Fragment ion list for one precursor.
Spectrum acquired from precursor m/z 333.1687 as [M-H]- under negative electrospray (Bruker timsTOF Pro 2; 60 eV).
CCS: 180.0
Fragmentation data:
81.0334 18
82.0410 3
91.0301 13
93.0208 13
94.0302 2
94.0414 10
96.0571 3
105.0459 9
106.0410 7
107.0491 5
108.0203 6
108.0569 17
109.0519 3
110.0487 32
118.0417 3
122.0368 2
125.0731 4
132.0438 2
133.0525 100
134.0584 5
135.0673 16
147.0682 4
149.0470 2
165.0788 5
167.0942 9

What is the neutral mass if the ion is [M-H]-? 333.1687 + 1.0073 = 334.1760 Da.
Mass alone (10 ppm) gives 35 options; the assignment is C15H22N6O3, error +1.9 ppm, RDBE 8.
Key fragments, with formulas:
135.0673 C6H7N4-, loss of C9H14N2O3
133.0525 C6H5N4-, loss of C9H16N2O3
108.0569 C5H6N3-, loss of C10H15N3O3
94.0414 C4H4N3-, loss of C11H17N3O3
93.0208 C3HN4-, loss of C12H20N2O3
91.0301 C5H3N2-, loss of C10H18N4O3
81.0334 C5H5O-, loss of C10H16N6O2
Answer: C15H22N6O3, COC1CC(c2ncn[nH]2)N(C(=O)COc2c(C)nn(C)c2C)C1
